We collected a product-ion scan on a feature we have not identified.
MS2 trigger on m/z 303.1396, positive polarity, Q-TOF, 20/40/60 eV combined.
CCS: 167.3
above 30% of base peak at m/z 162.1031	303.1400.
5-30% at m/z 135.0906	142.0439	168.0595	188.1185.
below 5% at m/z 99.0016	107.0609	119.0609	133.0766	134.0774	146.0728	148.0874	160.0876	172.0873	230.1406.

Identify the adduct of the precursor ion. [M+H]+. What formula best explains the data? C14H18N6S. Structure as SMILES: Cc1nnc(N2CCN(c3ncnc4c3CCC4)CC2)s1. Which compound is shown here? 1-{5H,6H,7H-cyclopenta[d]pyrimidin-4-yl}-4-(5-methyl-1,3,4-thiadiazol-2-yl)piperazine.
